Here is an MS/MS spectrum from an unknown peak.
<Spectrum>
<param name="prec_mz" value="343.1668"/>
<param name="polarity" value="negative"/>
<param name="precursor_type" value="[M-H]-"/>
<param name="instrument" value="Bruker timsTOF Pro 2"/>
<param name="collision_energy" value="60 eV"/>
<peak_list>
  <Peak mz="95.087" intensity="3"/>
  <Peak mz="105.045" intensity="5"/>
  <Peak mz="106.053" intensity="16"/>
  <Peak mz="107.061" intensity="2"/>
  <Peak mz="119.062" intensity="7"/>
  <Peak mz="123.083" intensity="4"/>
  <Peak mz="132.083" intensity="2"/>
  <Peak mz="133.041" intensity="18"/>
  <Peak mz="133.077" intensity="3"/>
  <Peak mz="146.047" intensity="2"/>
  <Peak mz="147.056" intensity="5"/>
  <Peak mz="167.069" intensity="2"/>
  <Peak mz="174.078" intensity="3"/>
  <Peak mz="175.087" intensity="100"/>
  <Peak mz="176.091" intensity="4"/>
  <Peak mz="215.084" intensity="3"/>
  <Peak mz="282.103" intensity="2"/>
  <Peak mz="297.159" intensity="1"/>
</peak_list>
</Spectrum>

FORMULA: C19H24N2O4
SMILES: O=C(CC1(C(=O)O)CCCCC1)Nc1ccc(N2CCCC2=O)cc1
